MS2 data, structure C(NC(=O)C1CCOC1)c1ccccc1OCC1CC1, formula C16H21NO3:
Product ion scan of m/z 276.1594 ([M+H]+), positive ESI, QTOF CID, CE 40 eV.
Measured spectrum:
High, over 30% at m/z 107.0494 [C7H7O+].
Mid, 5 to 30% at m/z 161.0960 [C11H13O+]; 146.0730 [C10H10O+]; 133.0646 [C9H9O+]; 119.0495 [C8H7O+]; 105.0699 [C8H9+]; 99.0443 [C5H7O2+]; 91.0544 [C7H7+]; 79.0545 [C6H7+]; 77.0391 [C6H5+]; 71.0497 [C4H7O+].
Low, up to 5% at m/z 131.0499 [C9H7O+]; 116.0708 [C5H10NO2+].
CCS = 163.4
